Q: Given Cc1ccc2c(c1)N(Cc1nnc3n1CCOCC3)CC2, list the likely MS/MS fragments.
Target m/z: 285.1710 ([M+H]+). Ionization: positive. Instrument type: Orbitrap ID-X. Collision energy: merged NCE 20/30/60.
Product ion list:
130.0648	6 "C9H8N+"
131.0726	26 "C9H9N+"
146.0960	100 "C10H12N+"
285.1711	21 "C16H21N4O+"
